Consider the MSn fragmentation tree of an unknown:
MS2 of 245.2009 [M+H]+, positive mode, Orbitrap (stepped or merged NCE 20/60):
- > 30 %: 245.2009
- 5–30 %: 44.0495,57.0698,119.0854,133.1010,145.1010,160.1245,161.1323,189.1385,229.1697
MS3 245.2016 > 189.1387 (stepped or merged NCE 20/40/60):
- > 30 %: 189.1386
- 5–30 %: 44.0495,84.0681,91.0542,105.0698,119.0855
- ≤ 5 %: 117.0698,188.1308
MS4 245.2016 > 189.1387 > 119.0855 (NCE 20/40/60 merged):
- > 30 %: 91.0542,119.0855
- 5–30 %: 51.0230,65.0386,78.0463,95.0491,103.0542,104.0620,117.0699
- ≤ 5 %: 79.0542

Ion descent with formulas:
C16H25N2+ -(C4H8)-> C12H17N2+ -(C3H6N2)-> C9H11+
{"formula": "C16H24N2", "smiles": "Cc1cc(C(C)(C)C)cc(C)c1CC1=NCCN1", "name": "xylometazoline"}
